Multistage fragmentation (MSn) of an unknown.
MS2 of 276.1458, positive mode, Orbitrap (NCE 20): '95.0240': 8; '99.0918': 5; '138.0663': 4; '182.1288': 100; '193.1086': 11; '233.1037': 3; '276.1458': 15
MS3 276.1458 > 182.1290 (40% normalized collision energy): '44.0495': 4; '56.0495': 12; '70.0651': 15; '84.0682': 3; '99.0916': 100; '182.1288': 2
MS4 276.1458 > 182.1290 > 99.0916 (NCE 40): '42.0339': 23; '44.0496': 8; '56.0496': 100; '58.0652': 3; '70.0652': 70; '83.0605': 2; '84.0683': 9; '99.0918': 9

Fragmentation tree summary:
C13H18N5O2+ -(C4H2N2O)-> C9H16N3O+ -(C4H5NO)-> C5H11N2+
Q: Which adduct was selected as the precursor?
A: [M+H]+
Q: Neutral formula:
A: C13H17N5O2
Q: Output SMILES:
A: Cc1cc(CN2CCN(C(=O)c3cn[nH]c3)CC2)no1
